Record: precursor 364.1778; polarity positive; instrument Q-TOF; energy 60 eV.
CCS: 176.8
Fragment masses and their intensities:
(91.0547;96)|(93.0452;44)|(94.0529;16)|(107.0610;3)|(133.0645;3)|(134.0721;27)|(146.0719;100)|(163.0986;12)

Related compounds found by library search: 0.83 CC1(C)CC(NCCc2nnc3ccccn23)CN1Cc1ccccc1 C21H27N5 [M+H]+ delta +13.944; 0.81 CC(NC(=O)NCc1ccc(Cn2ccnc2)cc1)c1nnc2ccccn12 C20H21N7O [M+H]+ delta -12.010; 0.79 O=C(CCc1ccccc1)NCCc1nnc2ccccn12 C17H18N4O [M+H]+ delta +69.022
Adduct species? [M+H]+
Based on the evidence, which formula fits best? C20H21N5O2
Assign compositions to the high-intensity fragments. 146.0719 C8H8N3+; 93.0452 C5H5N2+; 91.0547 C7H7+
Tentative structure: O=C(NCCc1nnc2ccccn12)C1CC(=O)N(Cc2ccccc2)C1
